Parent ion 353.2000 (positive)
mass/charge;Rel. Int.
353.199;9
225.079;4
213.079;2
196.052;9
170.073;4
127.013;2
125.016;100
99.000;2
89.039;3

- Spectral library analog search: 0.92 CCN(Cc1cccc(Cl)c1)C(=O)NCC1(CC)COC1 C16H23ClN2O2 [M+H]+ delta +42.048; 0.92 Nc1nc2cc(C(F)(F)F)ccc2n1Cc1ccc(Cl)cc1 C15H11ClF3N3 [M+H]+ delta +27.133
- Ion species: [M+H]+
- State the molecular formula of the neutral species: C19H29ClN2O2
- Annotated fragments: 225.079 C11H14ClN2O+, 196.052 C10H11ClNO+, 170.073 C9H13ClN+, 125.016 C7H6Cl+, 89.039 C7H5+
- Write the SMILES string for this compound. CCN(Cc1ccccc1Cl)C(=O)NCC1CCOC1C(C)(C)C
- Instrument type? Bruker timsTOF Pro 2
- Energy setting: 20/40/60 eV combined
- Collision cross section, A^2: 182.4
